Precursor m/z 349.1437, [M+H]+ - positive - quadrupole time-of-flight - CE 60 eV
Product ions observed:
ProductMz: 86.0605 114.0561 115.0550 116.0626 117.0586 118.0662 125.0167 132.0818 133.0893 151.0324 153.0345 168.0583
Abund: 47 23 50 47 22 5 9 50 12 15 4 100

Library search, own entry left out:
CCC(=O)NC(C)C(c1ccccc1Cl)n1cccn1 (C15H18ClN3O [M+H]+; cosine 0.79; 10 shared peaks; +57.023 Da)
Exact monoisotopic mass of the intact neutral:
348.1353
Possible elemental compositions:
C17H21ClN4O2 (+3.2 ppm), C16H29O2PS2 (+5.1 ppm), C15H25FN2O2S2 (+6.5 ppm), C20H19F3O2 (+7.8 ppm), C22H21ClN2 (-8.3 ppm); 82 CHNOPSFCl formulas within 10 ppm
Neutral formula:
C17H21ClN4O2
For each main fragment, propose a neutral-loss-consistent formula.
168.0583 C9H11ClN+; 151.0324 C9H8Cl+; 133.0893 C9H11N+; 132.0818 C9H10N+; 116.0626 C9H8+; 115.0550 C9H7+; 114.0561 C5H8NO2+; 86.0605 C4H8NO+
What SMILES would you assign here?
CC(=O)N(C)CC(=O)NC(C)C(c1ccccc1Cl)n1cccn1
